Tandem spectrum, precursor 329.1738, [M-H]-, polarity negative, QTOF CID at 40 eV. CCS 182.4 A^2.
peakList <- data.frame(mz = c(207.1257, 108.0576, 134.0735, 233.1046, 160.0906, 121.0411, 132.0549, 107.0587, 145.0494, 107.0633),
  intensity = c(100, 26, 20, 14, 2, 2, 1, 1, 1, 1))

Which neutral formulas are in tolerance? C16H22N6O2 (+2.0 ppm), C15H27ClN4O2 (-3.6 ppm), C11H23ClN10 (+4.6 ppm), C17H31O2PS (+8.6 ppm), C13H23F5N4 (-9.7 ppm); 37 CHNOPSFCl formulas within 10 ppm. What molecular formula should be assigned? C16H22N6O2. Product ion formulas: 233.1046 C11H13N4O2-, 207.1257 C10H15N4O-, 134.0735 C7H8N3-, 108.0576 C5H6N3-. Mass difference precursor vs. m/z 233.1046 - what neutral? C5H8N2. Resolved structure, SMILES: N(C(=O)Cn1cncc1C)C1CCOCC1Nc1ccnc(C)n1.
